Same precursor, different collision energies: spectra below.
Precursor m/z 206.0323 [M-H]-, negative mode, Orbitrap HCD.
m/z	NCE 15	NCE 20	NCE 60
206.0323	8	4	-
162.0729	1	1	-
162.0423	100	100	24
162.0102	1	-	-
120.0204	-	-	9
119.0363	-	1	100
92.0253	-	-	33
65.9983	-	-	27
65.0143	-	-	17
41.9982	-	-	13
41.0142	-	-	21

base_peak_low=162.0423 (C6H4N5O-); base_peak_high=119.0363 (C5H3N4-)
Fragments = 162.0423 C6H4N5O-, 119.0363 C5H3N4-, 41.9982 CNO-
Formula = C7H5N5O3
Name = pterin-6-carboxylic acid
Smiles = [nH]1c(N)nc(=O)c2nc(C(=O)O)cnc12
